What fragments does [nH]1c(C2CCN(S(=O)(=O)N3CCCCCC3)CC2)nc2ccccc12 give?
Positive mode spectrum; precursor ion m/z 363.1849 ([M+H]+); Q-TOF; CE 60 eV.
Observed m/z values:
mz,intensity,formula
82.066,41,C5H8N+
119.061,100,C7H7N2+
145.077,83,C9H9N2+
146.075,27,
159.092,11,C10H11N2+
171.092,13,C11H11N2+
172.089,12,C10H10N3+
264.081,25,C12H14N3O2S+
